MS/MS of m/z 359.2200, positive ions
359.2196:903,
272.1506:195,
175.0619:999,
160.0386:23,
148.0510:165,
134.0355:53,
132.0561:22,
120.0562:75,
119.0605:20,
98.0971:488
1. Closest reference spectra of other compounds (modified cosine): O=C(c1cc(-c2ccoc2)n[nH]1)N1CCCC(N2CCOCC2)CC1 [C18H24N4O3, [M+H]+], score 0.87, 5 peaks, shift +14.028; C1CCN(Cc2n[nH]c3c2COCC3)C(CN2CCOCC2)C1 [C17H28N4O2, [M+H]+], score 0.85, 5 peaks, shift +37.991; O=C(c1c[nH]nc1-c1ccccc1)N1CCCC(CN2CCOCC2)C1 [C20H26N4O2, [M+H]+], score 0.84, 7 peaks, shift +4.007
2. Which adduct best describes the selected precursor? [M+H]+
3. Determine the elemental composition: C18H26N6O2
4. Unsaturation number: 9
5. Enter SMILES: Cn1cc(-c2n[nH]cc2C(=O)N2CCCC(N3CCOCC3)CC2)cn1
6. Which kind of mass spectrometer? Bruker timsTOF Pro 2
7. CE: stepped 20/40/60 eV
8. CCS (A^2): 178.5
